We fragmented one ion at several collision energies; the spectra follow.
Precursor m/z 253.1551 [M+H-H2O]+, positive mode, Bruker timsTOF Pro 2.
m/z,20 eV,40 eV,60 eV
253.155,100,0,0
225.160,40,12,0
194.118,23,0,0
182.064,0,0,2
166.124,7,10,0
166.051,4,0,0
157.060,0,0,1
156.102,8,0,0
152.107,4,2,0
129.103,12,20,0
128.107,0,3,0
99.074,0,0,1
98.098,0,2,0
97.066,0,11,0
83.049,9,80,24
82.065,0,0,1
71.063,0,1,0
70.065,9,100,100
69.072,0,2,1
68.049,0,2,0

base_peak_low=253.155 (C13H21N2O3+); base_peak_high=70.065 (C4H8N+)
- Major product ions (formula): 225.160 C12H21N2O2+, 194.118 C11H16NO2+, 166.124 C10H16NO+, 129.103 C6H13N2O+, 97.066 C6H9O+, 83.049 C5H7O+, 70.065 C4H8N+
- Based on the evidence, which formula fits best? C13H22N2O4
- Output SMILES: O=C(CC(C)(C)CC(=O)O)N1CCCC1C(=O)NC
